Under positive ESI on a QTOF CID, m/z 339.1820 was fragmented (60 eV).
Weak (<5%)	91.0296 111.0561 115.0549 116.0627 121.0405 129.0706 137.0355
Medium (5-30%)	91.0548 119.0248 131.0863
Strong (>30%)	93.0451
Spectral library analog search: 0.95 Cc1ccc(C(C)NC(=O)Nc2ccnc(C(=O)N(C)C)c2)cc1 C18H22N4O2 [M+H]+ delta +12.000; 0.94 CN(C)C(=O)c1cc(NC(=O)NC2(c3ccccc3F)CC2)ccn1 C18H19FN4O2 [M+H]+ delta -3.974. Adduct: [M+H]+. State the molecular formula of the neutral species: C19H22N4O2. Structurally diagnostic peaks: 91.0548 = benzyl/tropylium. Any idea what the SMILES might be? CN(C)C(=O)c1cc(NC(=O)NCc2ccc(C3CC3)cc2)ccn1. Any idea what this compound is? 4-({[(4-cyclopropylphenyl)methyl]carbamoyl}amino)-N,N-dimethylpyridine-2-carboxamide.
